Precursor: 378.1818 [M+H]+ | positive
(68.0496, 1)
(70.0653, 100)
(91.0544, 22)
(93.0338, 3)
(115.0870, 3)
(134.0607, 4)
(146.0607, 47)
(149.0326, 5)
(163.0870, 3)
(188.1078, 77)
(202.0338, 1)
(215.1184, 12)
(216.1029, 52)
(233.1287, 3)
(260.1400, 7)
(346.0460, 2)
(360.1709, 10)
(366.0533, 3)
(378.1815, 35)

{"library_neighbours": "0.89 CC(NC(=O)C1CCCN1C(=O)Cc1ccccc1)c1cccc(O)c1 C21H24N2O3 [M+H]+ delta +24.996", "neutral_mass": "377.1739", "formula": "C22H23N3O3", "fragments": "360.1709 C22H22N3O2+, 260.1400 C14H18N3O2+, 216.1029 C13H14NO2+, 215.1184 C13H15N2O+, 188.1078 C12H14NO+, 146.0607 C9H8NO+, 91.0544 C7H7+, 70.0653 C4H8N+", "groups": "amide; benzene ring; pyrrolidine", "smiles": "O=C(NCCc1nc2ccccc2o1)C1CCCN1C(=O)Cc1ccccc1", "name": "N-[2-(1,3-benzoxazol-2-yl)ethyl]-1-(2-phenylacetyl)pyrrolidine-2-carboxamide", "instrument": "Bruker timsTOF Pro 2", "collision_energy": "20/40/60 eV combined", "ccs": "183.2"}
